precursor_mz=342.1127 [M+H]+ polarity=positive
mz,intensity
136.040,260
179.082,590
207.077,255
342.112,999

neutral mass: 341.1045
candidate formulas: C14H17ClFN5O2 (-0.2 ppm), C14H19N3O5S (+2.6 ppm), C7H19F4N7S2 (-7.4 ppm), C12H18F3N3O3S (+9.8 ppm); 75 CHNOPSFCl formulas within 10 ppm
formula: C14H19N3O5S
fragments: 207.077 C10H11N2O3+; 179.082 C9H11N2O2+; 136.040 C7H6NO2+
smiles: COc1ccc(C(=O)NC(C)C(=O)N2CCS(=O)(=O)CC2)cn1
instrument: Bruker timsTOF Pro 2
collision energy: 20 eV
ccs: 184.1
